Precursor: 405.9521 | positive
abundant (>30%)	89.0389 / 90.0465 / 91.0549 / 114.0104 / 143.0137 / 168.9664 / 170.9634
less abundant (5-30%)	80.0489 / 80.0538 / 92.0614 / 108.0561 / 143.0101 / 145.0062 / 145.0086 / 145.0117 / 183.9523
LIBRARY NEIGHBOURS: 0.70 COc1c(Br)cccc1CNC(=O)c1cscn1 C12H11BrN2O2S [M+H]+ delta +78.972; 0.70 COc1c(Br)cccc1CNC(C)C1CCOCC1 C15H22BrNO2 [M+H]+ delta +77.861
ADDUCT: [M+H]+
NEUTRAL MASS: 404.9437
FORMULA: C14H13BrClNO4S
PRECURSOR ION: C14H14BrClNO4S+
RDBE: 8
SMILES: COc1cc(C)c(Br)cc1S(=O)(=O)Nc1cc(Cl)ccc1O
INSTRUMENT: Bruker timsTOF Pro 2
COLLISION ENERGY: 60 eV
CCS: 182.6
